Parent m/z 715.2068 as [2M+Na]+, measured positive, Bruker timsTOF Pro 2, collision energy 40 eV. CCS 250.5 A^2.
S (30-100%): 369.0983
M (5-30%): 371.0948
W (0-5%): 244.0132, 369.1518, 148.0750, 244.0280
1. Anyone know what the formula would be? C18H19ClN2O3
2. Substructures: carboxylic acid, amide, benzene ring, pyridine, piperidine, aryl chloride
3. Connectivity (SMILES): C1CCN(C(=O)c2cc(Cl)cc3ccc(C)nc23)C(CC(=O)O)C1
4. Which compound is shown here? 2-[1-(6-chloro-2-methylquinoline-8-carbonyl)piperidin-2-yl]acetic acid
